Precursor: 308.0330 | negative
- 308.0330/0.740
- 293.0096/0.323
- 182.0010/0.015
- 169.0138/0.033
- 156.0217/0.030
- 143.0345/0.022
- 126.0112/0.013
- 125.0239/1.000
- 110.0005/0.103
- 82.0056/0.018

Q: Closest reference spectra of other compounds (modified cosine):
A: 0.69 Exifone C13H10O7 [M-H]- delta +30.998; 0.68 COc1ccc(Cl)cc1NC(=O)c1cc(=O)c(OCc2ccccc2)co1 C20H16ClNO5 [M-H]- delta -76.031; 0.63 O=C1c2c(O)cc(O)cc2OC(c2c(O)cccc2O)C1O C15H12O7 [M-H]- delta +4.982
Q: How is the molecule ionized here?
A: [M-H]-
Q: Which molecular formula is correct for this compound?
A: C14H12ClNO5
Q: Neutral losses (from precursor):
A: CH3 (a methyl radical) to 293.0096
Q: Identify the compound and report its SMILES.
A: COc1ccc(NC(=O)c2cc(=O)c(OC)co2)cc1Cl
Q: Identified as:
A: N-(3-chloro-4-methoxyphenyl)-5-methoxy-4-oxo-4H-pyran-2-carboxamide
Q: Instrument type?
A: Orbitrap ID-X
Q: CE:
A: NCE 20%
